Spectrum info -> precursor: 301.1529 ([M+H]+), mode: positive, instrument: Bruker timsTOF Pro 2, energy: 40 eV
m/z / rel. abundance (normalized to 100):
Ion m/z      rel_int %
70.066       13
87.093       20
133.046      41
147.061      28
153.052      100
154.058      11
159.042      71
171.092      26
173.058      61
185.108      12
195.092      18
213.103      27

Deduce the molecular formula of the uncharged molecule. C15H19F3N2O
Structure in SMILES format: CC(CC(=O)N1CCC(N)C1)c1ccccc1C(F)(F)F
